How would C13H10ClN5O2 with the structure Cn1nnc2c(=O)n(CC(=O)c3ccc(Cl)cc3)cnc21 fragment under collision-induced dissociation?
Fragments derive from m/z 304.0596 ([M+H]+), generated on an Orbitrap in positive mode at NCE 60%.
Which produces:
Peak m/z,rel. int.
57.0444,4
81.0444,2
82.0397,2
117.0571,6
125.0151,100
138.9944,6
152.0261,5
153.0101,27
